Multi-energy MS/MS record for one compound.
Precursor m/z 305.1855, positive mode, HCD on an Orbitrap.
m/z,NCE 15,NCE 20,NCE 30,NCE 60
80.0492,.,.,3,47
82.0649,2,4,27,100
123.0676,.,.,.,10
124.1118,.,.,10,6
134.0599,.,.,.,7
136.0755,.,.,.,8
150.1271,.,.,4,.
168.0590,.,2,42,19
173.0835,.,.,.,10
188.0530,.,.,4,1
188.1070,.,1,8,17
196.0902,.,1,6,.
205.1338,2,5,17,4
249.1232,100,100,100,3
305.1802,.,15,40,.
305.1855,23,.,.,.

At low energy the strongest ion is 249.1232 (C13H17N2O3+), but at high energy 82.0649 (C5H8N+) outgrows it.
ADDUCT: [M+H]+
FRAGMENTS: 249.1232 C13H17N2O3+; 205.1338 C12H17N2O+; 188.1070 C12H14NO+; 123.0676 C7H9NO+; 82.0649 C5H8N+; 80.0492 C5H6N+
FORMULA: C17H24N2O3
SMILES: COc1ccccc1N1CC2CC1CN2C(=O)OC(C)(C)C
